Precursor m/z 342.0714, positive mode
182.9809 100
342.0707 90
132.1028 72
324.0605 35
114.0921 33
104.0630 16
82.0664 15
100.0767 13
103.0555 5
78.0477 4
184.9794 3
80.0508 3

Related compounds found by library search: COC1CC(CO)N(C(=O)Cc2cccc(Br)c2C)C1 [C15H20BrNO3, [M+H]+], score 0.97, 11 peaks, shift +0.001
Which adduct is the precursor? [M+H]+
Formula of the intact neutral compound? C15H20BrNO3
Which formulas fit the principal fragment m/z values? 324.0605 C15H19BrNO2+; 182.9809 C8H8Br+; 132.1028 C6H14NO2+; 114.0921 C6H12NO+; 104.0630 C8H8+
Present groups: amide, alcohol, methoxy, benzene ring, pyrrolidine, aryl bromide
Proposed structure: Brc1ccc(CC(=O)N2CC(OC)CC2CO)c(C)c1
Instrument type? Bruker timsTOF Pro 2
Collision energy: 20/40/60 eV combined
CCS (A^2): 245.2
